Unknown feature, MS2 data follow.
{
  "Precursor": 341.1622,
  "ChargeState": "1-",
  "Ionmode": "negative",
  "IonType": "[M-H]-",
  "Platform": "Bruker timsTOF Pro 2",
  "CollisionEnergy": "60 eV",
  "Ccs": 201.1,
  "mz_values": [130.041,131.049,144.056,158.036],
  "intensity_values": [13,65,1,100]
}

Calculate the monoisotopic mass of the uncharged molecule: 342.1692
Report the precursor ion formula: C18H21N4O3-
Which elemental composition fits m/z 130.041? C7H4N3-
Interpret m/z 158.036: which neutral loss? C10H17NO2
Neutral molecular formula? C18H22N4O3
How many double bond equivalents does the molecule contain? 10
Q: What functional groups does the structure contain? amide, benzene ring
SMILES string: CC(C)(C)c1nc(-c2ccc(NC(=O)CNC(=O)C3CC3)cc2)no1
